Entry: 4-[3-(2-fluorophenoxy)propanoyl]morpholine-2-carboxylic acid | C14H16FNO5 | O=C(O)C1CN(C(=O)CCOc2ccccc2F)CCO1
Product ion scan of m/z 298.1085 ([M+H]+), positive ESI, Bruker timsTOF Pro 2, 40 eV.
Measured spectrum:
Abundant: 86.061 [C4H8NO+] / 97.045 [C6H6F+] / 125.040 [C7H6FO+] / 130.051 [C5H8NO3+]
Less abundant: 77.040 / 95.030 [C6H4F+] / 112.039 [C5H6NO2+] / 132.066 [C5H10NO3+] / 158.082 [C7H12NO3+] / 167.051 [C9H8FO2+] / 186.077
Low abundance: 84.045 [C4H6NO+]
